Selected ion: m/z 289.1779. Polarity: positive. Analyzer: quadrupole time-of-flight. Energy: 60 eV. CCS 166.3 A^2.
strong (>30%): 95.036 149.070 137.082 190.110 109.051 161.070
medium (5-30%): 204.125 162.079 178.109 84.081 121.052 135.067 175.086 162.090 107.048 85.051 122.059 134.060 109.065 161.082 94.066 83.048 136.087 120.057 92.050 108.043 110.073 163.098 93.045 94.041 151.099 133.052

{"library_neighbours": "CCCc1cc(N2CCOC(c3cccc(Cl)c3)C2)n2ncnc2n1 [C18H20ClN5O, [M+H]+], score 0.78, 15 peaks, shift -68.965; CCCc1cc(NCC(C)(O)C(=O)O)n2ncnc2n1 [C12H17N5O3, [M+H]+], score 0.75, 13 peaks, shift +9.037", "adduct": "[M+H]+", "formula": "C14H20N6O", "fragments": "204.125 C10H14N5+, 190.110 C9H12N5+, 178.109 C8H12N5+, 162.079 C7H8N5+, 84.081 C5H10N+", "rdbe": "8", "smiles": "CCCc1cc(N2CCCNC(=O)C2C)n2ncnc2n1", "name": "3-methyl-4-{5-propyl-[1,2,4]triazolo[1,5-a]pyrimidin-7-yl}-1,4-diazepan-2-one"}
